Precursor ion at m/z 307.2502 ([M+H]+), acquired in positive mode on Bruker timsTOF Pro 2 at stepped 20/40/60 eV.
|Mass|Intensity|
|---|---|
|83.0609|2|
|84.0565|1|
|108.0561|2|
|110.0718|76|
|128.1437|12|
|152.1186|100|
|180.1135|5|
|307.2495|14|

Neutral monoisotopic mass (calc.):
306.2420
Molecular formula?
C17H30N4O
Precursor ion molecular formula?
C17H31N4O+
What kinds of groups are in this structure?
amide; pyrazole
Annotation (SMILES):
CC(C)n1ccc(NC(C)C(=O)N(CC)C2CCCCC2)n1
